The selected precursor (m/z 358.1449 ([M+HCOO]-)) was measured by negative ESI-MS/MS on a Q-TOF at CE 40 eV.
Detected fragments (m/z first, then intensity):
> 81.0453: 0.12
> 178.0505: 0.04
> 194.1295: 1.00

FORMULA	C14H23N3O3S
FRAGMENTS	194.1295 C10H16N3O-; 81.0453 C4H5N2-
GROUPS	amide; sulfone; pyrazole
NAME	N-(2,2-dimethylpropyl)-1-(1,1-dioxo-1lambda6-thiolan-3-yl)-5-methyl-1H-pyrazole-4-carboxamide
SMILES	Cc1c(C(=O)NCC(C)(C)C)cnn1C1CCS(=O)(=O)C1
